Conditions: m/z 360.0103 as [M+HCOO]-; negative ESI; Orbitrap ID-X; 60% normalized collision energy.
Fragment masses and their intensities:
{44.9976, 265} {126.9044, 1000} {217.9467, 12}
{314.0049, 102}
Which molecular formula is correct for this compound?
C12H14INO
Any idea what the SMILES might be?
O=C(Nc1ccc(I)cc1)C1CCCC1
